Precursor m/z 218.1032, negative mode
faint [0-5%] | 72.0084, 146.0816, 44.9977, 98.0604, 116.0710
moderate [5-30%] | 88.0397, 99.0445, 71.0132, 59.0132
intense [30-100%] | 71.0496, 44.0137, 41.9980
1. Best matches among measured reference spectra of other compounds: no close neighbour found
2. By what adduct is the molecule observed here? [M-H]-
3. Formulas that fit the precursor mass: C9H17NO5 (-0.9 ppm), C5H13F4N5 (-1.1 ppm), C10H21NS2 (-4.9 ppm)
4. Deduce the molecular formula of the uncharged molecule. C9H17NO5
5. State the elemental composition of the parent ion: C9H16NO5-
6. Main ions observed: 99.0445 C5H7O2-; 88.0397 C3H6NO2-; 72.0084 C2H2NO2-; 71.0496 C4H7O-; 71.0132 C3H3O2-; 59.0132 C2H3O2-; 44.0137 CH2NO-; 41.9980 CNO-
7. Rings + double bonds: 2
8. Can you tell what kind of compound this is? Organic oxygen compounds > Organooxygen compounds > Alcohols and polyols
9. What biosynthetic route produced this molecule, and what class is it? Amino acids and Peptides > Small peptides
10. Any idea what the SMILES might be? CC(C)(CO)C(O)C(=O)NCCC(=O)O
11. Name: pantothenic acid
12. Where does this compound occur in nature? Caenorhabditis elegans
13. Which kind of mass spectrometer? Orbitrap ID-X
14. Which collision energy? NCE 60
